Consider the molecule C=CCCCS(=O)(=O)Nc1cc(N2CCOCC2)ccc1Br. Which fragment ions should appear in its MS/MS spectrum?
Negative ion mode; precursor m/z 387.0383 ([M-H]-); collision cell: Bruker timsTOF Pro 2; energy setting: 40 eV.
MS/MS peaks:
+++ above 30% of base peak	254.006 [C10H11BrN2O-] 255.014 [C10H12BrN2O-] 78.919 [Br-]
++ 5-30%	387.039 [C15H20BrN2O3S-] 175.088 [C10H11N2O-]
+ below 5%	104.039
Collision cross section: 184.4
